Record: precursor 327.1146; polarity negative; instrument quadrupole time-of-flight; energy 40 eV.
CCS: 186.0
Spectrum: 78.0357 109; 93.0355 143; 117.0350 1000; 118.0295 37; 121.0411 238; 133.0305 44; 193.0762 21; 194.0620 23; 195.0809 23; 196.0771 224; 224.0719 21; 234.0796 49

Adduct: [M-H]-
Precursor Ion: C21H15N2O2-
Formula: C21H16N2O2
Smiles: O=C(NC(c1ccccc1)c1cc2ccccc2o1)c1ccncc1
